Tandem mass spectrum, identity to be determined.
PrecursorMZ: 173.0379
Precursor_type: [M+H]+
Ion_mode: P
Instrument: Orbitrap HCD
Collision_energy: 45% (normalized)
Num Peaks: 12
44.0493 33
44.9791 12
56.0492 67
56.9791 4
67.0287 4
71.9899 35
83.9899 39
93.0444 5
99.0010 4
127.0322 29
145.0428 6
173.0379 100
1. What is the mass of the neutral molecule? 172.0306
2. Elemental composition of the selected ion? C6H9N2O2S+
3. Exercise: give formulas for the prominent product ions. 145.0428 C5H9N2OS+, 127.0322 C5H7N2S+, 99.0010 C3H3N2S+, 83.9899 C3H2NS+, 44.0493 C2H6N+
4. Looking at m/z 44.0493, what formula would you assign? C2H6N+
5. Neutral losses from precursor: CO (carbon monoxide) to 145.0428; CH2O2 (formic acid (or H2O + CO)) to 127.0322; C3H6O2 (C3H6O2 (methyl acetate or propionic acid)) to 99.0010
6. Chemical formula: C6H8N2O2S
7. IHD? 4
8. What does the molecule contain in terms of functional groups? carboxylic acid, aniline nitrogen, thiazole
9. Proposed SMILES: C(=O)(O)c1csc(NCC)n1
